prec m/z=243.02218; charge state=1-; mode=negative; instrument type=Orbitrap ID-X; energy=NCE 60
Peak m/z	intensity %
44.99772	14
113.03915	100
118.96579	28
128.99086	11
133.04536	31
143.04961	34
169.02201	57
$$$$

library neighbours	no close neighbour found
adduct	[M-H]-
neutral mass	244.0303
formula	C11H10ClFO3
fragments	169.02201 C9H7ClF-; 143.04961 C10H7O-; 133.04536 C9H6F-; 128.99086 C6H3ClF-; 44.99772 CHO2-
smiles	O=C(O)C1CCOC1c1ccc(Cl)c(F)c1
